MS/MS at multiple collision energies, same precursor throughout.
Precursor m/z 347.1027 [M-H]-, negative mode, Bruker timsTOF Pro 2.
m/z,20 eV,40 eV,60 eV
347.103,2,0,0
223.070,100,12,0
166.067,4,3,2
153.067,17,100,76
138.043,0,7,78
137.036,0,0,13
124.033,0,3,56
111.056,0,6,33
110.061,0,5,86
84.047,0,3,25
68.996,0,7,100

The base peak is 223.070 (C8H10F3N2O2-) when the collision energy is low and 68.996 (CF3-) when it is high.
- Major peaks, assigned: 223.070 C8H10F3N2O2-, 153.067 C7H9N2O2-, 138.043 C6H6N2O2-, 124.033 C7H5FO-, 111.056 C5H7N2O-, 110.061 C6H8NO-, 84.047 C4H6NO-, 68.996 CF3-
- Identify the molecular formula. C15H16F4N2O3
- Identify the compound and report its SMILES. CC(C)(NC(=O)C(F)(F)F)C(=O)N1CCOc2cccc(F)c2C1
